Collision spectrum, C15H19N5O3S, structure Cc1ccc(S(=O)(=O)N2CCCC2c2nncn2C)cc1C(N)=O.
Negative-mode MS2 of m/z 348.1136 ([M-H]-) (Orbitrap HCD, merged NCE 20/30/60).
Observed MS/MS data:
MID-SIZE PEAKS (5–30 %): [134.0608 [C8H8NO-] / 348.1163]
BIG PEAKS (> 30 %): [41.9981 [CNO-] / 198.0231 [C8H8NO3S-]]
